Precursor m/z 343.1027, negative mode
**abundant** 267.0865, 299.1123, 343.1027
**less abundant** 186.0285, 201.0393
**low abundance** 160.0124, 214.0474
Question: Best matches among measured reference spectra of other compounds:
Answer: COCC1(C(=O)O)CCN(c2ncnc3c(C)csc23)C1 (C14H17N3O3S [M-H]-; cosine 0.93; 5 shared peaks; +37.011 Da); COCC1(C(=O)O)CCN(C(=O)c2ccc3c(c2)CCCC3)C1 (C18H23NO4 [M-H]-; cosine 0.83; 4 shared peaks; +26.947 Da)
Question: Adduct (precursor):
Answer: [M-H]-
Question: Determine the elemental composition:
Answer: C14H15F3N4O3
Question: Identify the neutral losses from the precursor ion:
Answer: CO2 (carbon dioxide) to 299.1123
Question: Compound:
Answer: 3-(methoxymethyl)-1-[2-(trifluoromethyl)pyrazolo[1,5-a]pyrazin-4-yl]pyrrolidine-3-carboxylic acid
Question: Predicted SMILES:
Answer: COCC1(C(=O)O)CCN(c2nccn3nc(C(F)(F)F)cc23)C1
Question: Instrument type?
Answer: Bruker timsTOF Pro 2
Question: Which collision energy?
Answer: 20 eV
Question: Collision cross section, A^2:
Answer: 178.3
